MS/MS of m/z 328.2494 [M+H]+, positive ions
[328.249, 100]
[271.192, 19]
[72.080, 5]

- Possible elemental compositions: C19H29N5 (-0.5 ppm), C18H33NO4 (+3.6 ppm), C16H30FN5O (-4.0 ppm)
- Suggest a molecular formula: C19H29N5
- Fragment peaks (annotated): 271.192 C16H23N4+; 72.080 C4H10N+
- Seeing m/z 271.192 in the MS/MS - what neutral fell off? C3H7N
- What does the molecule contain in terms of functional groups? tertiary amine, pyrimidine
- SMILES: Cc1c(C)n(C2CCCC2)c2ncnc(N3CCCN(C)CC3)c12
- Instrument: Orbitrap ID-X
- Energy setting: NCE 20%
